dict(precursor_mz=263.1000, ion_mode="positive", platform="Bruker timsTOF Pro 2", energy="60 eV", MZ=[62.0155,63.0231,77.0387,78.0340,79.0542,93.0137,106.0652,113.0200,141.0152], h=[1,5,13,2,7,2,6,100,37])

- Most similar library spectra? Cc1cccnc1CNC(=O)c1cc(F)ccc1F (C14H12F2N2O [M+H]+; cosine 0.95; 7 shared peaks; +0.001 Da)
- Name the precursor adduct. [M+H]+
- Monoisotopic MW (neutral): 262.0918
- Elemental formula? C14H12F2N2O
- What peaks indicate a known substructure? 77.0387 = phenyl
- Anyone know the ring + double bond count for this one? 9
- Annotated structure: Cc1cccnc1CNC(=O)c1ccc(F)cc1F
